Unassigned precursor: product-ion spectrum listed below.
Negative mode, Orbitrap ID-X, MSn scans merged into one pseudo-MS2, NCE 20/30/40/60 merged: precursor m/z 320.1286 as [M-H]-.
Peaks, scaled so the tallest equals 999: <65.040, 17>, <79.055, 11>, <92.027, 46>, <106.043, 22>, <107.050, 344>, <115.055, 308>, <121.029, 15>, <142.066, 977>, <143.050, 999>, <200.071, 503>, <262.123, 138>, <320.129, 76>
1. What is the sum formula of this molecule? C20H19NO3
2. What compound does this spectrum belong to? N-[2-(3-hydroxyphenyl)ethyl]-2-(naphthalen-2-yloxy)acetamide
3. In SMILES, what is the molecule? O=C(COc1ccc2ccccc2c1)NCCc1cccc(O)c1
